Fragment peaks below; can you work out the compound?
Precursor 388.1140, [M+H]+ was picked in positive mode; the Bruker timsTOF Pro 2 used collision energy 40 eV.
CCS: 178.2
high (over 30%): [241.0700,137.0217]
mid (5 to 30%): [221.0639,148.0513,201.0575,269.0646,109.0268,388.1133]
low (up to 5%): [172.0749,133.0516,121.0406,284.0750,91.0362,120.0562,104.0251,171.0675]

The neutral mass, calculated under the [M+H]+ assumption, is 388.1140 - 1.0073 = 387.1067 Da.
Mass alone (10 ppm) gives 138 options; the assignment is C17H12F3N7O, error +3.1 ppm, RDBE 14.
Main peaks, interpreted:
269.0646 C11H8F3N4O+, loss of C6H5N3
241.0700 C10H8F3N4+, loss of C7H5N3O
201.0575 C10H6FN4+, loss of C7H7F2N3O
148.0513 C7H6N3O+, loss of C10H7F3N4
109.0268 C4H4F3+, loss of C13H9N7O
The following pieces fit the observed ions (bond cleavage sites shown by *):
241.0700 *C1(C(F)(F)F)CCN(c2ccnc(C#N)n2)C1
148.0513 *c1nc(-c2cccnc2)no1
Final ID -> N#Cc1nccc(N2CCC(c3nc(-c4cccnc4)no3)(C(F)(F)F)C2)n1 | C17H12F3N7O
Record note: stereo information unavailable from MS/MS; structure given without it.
